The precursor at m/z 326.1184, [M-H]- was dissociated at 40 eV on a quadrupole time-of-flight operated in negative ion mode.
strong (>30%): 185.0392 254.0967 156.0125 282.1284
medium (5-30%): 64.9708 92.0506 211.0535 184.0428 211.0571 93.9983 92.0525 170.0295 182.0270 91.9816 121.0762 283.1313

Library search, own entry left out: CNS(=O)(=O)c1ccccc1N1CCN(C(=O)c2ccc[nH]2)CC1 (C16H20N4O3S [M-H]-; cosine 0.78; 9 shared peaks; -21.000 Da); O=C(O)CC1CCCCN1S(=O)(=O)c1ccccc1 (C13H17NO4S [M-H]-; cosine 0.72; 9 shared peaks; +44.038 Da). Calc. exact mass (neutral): 327.1253. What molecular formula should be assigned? C14H21N3O4S. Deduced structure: c1cccc(N2CCN(C(C)C(=O)O)CC2)c1S(=O)(=O)NC.
